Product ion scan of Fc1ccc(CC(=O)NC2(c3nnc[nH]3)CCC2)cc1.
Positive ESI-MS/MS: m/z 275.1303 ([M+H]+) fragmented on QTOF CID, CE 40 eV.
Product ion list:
BIG PEAKS [30-100%] at m/z 122.072 [C6H8N3+]	109.045 [C7H6F+].
MID-SIZE PEAKS [5-30%] at m/z 78.034 [C5H4N+]	95.060	107.048.
SMALL PEAKS [0-5%] at m/z 120.056 [C6H6N3+]	82.040 [C3H4N3+]	110.072 [C5H8N3+].
CCS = 162.7
